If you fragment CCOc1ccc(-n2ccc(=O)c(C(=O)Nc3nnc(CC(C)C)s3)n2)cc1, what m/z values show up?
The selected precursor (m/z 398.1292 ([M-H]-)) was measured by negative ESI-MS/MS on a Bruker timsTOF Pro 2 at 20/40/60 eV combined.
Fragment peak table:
398.128 38 [C19H20N5O3S-]
215.083 13 [C12H11N2O2-]
209.050 4
188.072 100
159.032 27
132.024 12
131.037 24
Ion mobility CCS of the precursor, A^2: 215.3
